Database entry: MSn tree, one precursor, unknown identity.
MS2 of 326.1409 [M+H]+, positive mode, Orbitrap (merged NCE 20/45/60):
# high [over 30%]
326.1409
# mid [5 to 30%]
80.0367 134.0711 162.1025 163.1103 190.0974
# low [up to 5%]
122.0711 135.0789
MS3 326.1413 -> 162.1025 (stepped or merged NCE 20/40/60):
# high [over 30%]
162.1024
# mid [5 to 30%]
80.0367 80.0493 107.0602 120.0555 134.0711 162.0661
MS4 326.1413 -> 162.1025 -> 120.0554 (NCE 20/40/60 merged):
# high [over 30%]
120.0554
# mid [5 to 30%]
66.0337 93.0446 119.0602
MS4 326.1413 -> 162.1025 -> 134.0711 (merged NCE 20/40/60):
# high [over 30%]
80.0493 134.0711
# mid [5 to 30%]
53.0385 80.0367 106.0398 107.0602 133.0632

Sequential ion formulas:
C17H17FN5O+ -(C8H5FN2O)-> C9H12N3+ -(C3H6)-> C6H6N3+
C17H17FN5O+ -(C8H5FN2O)-> C9H12N3+ -(C2H4)-> C7H8N3+
{"formula": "C17H16FN5O", "smiles": "c1(-c2noc(-c3cncnc3N3CCCCC3)n2)ccccc1F"}
